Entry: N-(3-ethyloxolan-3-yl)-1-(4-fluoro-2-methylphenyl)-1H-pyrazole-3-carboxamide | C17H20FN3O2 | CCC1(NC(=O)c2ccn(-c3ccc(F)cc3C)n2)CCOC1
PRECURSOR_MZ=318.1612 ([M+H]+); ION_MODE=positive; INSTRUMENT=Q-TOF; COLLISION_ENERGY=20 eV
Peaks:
mzs <- c(99.081, 202.079, 203.062, 220.089, 221.072, 318.161)
intensities <- c(13, 3, 69, 52, 3, 100)
Ion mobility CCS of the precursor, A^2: 175.3
